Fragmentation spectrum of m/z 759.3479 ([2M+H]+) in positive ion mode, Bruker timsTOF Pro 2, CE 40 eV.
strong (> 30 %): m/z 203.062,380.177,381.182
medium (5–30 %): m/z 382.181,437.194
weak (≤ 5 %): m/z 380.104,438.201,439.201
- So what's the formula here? C22H22FN3O2
- Proposed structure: Cc1c(C(=O)N2CCC(Oc3ccccc3)CC2)cnn1-c1ccc(F)cc1
